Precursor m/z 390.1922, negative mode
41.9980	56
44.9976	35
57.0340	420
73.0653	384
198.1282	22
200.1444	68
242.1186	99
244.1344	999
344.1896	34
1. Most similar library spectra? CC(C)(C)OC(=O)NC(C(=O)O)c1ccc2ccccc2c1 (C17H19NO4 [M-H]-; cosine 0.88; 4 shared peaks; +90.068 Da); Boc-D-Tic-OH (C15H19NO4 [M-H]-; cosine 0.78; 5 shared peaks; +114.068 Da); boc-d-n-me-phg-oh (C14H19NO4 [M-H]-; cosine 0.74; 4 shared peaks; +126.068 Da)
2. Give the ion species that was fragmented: [M+HCOO]-
3. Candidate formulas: C20H27NO4 (0.0 ppm), C15H27F4NO3 (+3.7 ppm), C10H29Cl2N9 (+4.9 ppm); 16 CHNOPSFCl formulas within 5 ppm
4. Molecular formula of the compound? C20H27NO4
5. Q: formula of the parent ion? C21H28NO6-
6. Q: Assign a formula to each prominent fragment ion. 244.1344 C15H18NO2-; 242.1186 C15H16NO2-; 200.1444 C14H18N-; 73.0653 C4H9O-; 57.0340 C3H5O-
7. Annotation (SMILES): CC(C)(C)OC(=O)N1CCC2(CC1)CC(CC(=O)O)c1ccccc12
8. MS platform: Orbitrap ID-X
9. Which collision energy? 60% (normalized)
